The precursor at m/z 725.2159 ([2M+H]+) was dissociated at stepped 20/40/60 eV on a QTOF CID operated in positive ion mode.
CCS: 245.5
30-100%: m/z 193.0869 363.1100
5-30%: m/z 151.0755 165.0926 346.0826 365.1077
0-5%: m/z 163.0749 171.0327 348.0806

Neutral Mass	362.1033
Formula	C18H19ClN2O4
Rdbe	10
Smiles	N(C(=O)CCc1cc(OC)cc(OC)c1)c1ccc(Cl)c(C(N)=O)c1
Name	2-chloro-5-[3-(3,5-dimethoxyphenyl)propanamido]benzamide
